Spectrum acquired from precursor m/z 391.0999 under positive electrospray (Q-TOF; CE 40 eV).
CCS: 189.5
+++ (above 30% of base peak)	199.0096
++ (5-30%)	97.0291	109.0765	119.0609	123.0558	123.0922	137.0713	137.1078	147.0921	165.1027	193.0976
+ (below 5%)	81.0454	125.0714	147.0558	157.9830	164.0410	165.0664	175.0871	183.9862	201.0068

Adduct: [M+H]+
Formula: C18H19ClN4O2S
Smiles: CCn1cc(C2OCCC2C(=O)N(C)c2nc3c(Cl)cccc3s2)cn1
